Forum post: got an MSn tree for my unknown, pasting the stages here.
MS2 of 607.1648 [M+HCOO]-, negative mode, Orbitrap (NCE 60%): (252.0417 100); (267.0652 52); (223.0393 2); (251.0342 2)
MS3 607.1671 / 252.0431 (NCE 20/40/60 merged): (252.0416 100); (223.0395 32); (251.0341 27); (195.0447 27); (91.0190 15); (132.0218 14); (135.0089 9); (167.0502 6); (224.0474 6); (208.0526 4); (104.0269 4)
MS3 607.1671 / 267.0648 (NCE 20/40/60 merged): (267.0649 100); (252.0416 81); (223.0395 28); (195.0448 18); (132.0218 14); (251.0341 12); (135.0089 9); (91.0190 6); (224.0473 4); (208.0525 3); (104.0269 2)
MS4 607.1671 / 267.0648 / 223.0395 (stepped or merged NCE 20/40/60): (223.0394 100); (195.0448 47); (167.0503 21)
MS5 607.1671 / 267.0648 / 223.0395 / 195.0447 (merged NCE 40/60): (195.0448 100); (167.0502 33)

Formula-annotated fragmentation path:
C28H31O15-, minus C13H23O11 gives C15H8O4-
C28H31O15-, minus C12H20O11 gives C16H11O4-, minus C2H4O gives C14H7O3-, minus CO gives C13H7O2-
Candidate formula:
C27H30O13
Which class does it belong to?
Phenylpropanoids and polyketides > Isoflavonoids > Isoflavonoid O-glycosides
Which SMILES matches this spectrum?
COc1ccc(-c2coc3cc(OC4OC(CO)C(O)C(O)C4OC4OCC(O)(CO)C4O)ccc3c2=O)cc1
Name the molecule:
Glycyroside
